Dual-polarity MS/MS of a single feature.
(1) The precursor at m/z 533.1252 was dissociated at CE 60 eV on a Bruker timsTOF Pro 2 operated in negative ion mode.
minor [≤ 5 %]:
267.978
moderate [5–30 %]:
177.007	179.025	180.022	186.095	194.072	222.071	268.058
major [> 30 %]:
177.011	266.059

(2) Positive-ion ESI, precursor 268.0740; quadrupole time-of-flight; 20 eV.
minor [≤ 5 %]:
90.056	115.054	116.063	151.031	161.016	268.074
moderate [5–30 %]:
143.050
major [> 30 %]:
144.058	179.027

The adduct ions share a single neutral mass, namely 267.0662 from 533.1252 as [2M-H]-, 267.0667 from 268.0740 as [M+H]+.
{"formula": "C13H14ClNO3", "fragments": "from the [2M-H]- precursor, 266.059 C13H13ClNO3-, 222.071 C12H13ClNO-, 194.072 C11H13ClN-, 177.011 C10H6ClO-", "smiles": "CN(CC(=O)O)C(=O)C1CC1c1ccccc1Cl"}
